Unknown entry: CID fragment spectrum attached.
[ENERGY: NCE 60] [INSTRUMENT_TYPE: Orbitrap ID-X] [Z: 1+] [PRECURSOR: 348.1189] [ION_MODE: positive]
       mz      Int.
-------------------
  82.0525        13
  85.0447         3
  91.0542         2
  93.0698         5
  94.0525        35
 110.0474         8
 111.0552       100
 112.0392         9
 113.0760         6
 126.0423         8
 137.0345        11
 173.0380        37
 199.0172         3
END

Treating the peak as [M+H]+ leaves a neutral of 348.1189 - 1.0073 = 347.1116 Da.
Taking C14H19F2N3O3S from the 37 candidates at 5 ppm (+0.3 ppm error, RDBE 6).
Interpretation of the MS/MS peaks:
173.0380 C6H9N2O2S+, loss of C8H11F2NO
113.0760 C7H10F+, loss of C7H10FN3O3S
111.0552 C5H7N2O+, loss of C9H13F2NO2S
110.0474 C5H6N2O+, loss of C9H14F2NO2S
94.0525 C5H6N2+, loss of C9H14F2NO3S
93.0698 C7H9+, loss of C7H11F2N3O3S
82.0525 C4H6N2+, loss of C10H14F2NO3S
Fragmentation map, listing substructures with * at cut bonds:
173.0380 *Nc1cc(S(C)(=O)=O)ccn1
94.0525 *Nc1cc(*)ccn1
Output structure c1cnc(NC(=O)NCCC2CCC(F)(F)C2)cc1S(C)(=O)=O, formula C14H19F2N3O3S.
